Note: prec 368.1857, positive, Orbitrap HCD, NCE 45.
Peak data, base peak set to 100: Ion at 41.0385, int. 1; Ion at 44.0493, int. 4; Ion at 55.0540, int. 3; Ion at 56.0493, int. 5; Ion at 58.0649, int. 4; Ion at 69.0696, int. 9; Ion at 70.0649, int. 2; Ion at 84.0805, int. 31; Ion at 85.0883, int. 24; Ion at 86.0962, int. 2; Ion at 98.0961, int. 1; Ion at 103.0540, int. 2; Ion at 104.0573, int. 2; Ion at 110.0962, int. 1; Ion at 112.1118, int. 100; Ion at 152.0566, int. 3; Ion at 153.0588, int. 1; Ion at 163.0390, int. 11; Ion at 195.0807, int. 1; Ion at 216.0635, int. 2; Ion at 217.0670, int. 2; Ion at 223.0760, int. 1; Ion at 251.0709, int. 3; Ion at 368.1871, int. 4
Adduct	[M+H]+
Neutral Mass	367.1784
Diagnostic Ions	84.0805 = tetrahydropyridinium (piperidine type)
Formula	C22H25NO4
Groups	ester; ketone; methoxy; tertiary amine; benzene ring; piperidine
Name	Pitofenone
Smiles	COC(=O)c1ccccc1C(=O)c1ccc(OCCN2CCCCC2)cc1
